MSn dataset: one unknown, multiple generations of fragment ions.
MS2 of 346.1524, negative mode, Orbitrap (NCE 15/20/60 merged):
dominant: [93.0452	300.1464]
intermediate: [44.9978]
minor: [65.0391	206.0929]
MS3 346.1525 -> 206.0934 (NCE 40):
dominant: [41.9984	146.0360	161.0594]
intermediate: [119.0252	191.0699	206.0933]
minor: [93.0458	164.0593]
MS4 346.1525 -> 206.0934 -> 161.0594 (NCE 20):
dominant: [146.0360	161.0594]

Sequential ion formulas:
C16H20N5O4- -(C6H8N2O2)-> C10H12N3O2- -(C2H5O)-> C8H7N3O-
Adduct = [M+HCOO]-
Formula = C15H19N5O2
Smiles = Cc1nnccc1C(=O)NCC1(c2cnn(C)c2)CCCO1
